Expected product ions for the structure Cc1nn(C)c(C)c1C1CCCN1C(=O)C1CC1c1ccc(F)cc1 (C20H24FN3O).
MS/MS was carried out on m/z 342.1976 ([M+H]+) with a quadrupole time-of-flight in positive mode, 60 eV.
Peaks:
+++ >30% at m/z 115.0546 [C9H7+], 135.0610 [C9H8F+], 145.0454 [C10H6F+].
++ 5-30% at m/z 70.0651 [C4H8N+], 109.0452 [C7H6F+], 111.0923 [C6H11N2+], 125.0391 [C10H5+], 133.0455 [C9H6F+], 147.0920 [C9H11N2+], 163.0560 [C10H8FO+], 173.0516.
+ <5% at m/z 99.0233 [C8H3+], 123.0921 [C7H11N2+], 149.1077 [C9H13N2+], 162.0479, 163.1236.
CCS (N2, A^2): 189.4
